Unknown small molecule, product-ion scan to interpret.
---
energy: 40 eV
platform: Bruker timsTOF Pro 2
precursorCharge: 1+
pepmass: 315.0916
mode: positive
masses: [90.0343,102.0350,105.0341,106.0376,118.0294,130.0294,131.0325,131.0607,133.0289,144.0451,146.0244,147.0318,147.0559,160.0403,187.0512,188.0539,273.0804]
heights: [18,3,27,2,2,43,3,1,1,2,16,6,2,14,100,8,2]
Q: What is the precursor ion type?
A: [M+H]+
Q: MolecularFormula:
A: C15H14N4O2S
Q: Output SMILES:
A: CCc1cnc(NC(=O)c2ccccc2-c2nnc(C)o2)s1
